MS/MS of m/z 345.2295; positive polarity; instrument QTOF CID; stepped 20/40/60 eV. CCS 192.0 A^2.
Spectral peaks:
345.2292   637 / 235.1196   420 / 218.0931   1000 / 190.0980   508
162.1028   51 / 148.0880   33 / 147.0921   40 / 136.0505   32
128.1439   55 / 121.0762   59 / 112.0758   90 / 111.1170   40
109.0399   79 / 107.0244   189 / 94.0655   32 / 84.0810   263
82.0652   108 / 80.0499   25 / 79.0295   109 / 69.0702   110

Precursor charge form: [M+H]+
Determine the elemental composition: C19H28N4O2
Candidate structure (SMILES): Cc1nc(C#N)c(N2CCC(C(=O)NC3CCCC(C)CC3)CC2)o1
